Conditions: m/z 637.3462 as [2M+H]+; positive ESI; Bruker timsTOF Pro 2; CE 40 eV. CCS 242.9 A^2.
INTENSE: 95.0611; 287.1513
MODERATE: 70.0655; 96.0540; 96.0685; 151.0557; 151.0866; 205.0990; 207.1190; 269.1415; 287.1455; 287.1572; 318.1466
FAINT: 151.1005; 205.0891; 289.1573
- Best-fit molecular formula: C16H22N4O3
- Informative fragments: 70.0655 = pyrrolinium (proline/pyrrolidine immonium)
- What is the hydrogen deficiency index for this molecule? 8
- Suggested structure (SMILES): COCc1ccc(C2CCCN2C(=O)NCc2cnn(C)c2)o1
